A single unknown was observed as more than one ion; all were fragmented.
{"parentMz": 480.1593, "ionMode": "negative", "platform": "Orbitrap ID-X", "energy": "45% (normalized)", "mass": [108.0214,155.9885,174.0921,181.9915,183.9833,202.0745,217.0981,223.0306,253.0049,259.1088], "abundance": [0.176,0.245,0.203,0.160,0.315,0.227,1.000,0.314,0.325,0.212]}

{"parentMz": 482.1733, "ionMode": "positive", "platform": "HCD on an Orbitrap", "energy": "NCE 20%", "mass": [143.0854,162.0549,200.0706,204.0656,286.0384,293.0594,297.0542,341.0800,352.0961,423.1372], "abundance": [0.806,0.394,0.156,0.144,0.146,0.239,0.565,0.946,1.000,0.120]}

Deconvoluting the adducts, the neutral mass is 481.1666 from 480.1593 as [M-H]-, 481.1660 from 482.1733 as [M+H]+.
1. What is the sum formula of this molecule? C25H27N3O5S
2. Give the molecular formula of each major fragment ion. from the [M+H]+ precursor, 352.0961 C15H18N3O5S+, 297.0542 C12H13N2O5S+, 293.0594 C13H13N2O4S+, 200.0706 C12H10NO2+, 143.0854 C11H11+
3. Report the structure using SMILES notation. CCc1noc(NC(C)=O)c1-c1ccc(OC)c(S(=O)(=O)N2CC=C(c3ccccc3)CC2)c1
4. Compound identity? N-(3-ETHYL-4-{4-METHOXY-3-[(4-PHENYL-1,2,3,6-TETRAHYDROPYRIDIN-1-YL)SULFONYL]PHENYL}-1,2-OXAZOL-5-YL)ACETAMIDE
